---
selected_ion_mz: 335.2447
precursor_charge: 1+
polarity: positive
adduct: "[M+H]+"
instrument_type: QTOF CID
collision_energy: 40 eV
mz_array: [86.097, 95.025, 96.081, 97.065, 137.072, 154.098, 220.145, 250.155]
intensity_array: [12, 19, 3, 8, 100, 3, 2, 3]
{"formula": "C18H30N4O2", "smiles": "CCCn1cc(C(=O)NCC2(N3CCCCC3)CCOCC2)cn1"}
